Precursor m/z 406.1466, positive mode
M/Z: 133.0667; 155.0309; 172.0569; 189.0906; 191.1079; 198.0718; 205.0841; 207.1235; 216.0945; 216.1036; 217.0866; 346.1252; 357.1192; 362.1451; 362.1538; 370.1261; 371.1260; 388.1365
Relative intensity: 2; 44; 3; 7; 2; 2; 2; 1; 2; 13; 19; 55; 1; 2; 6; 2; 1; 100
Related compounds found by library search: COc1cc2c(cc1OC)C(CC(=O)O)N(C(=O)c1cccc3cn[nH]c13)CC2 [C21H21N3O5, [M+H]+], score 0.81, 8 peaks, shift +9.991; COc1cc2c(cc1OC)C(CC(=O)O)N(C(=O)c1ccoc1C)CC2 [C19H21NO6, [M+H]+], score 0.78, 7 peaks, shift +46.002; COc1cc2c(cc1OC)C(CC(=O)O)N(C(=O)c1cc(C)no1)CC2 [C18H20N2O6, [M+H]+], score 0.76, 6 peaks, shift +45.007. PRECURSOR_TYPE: [M+H]+. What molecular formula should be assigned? C21H21F2NO5. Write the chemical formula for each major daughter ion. 388.1365 C21H20F2NO4+, 362.1538 C20H22F2NO3+, 346.1252 C19H18F2NO3+, 189.0906 C12H13O2+, 172.0569 C8H8F2NO+, 155.0309 C8H5F2O+. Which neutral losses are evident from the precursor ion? H2O (water) to 388.1365; CO2 (carbon dioxide) to 362.1538; C2H4O2 (acetic acid) to 346.1252. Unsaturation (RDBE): 11. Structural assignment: c1c(OC)c(OC)cc2c1C(CC(=O)O)N(C(=O)c1cc(F)c(C)cc1F)CC2. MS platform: Bruker timsTOF Pro 2. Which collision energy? 20 eV. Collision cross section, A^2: 195.8.
